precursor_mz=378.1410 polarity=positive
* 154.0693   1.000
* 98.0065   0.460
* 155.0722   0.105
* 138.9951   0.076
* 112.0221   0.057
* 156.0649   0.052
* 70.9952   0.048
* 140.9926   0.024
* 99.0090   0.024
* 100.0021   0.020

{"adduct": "[M+H]+", "formula": "C19H24ClN3OS", "smiles": "CC(C)(C)c1nc(CN2CCN(C(=O)c3ccc(Cl)cc3)CC2)cs1", "instrument": "Bruker timsTOF Pro 2", "collision_energy": "40 eV", "ccs": "197.5"}
